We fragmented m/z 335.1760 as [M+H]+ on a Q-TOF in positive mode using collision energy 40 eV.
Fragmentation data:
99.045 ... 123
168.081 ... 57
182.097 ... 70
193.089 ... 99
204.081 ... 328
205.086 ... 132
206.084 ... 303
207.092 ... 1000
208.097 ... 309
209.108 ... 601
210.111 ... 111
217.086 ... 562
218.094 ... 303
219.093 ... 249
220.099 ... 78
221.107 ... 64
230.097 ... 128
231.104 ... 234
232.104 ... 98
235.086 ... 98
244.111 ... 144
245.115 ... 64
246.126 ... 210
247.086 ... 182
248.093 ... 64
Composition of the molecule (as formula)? C21H22N2O2. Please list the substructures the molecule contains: amide, benzene ring, indole. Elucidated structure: CCOC1CC(C(=O)Nc2c(-c3ccccc3)[nH]c3ccccc23)C1. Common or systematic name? 3-ethoxy-N-(2-phenyl-1H-indol-3-yl)cyclobutane-1-carboxamide.
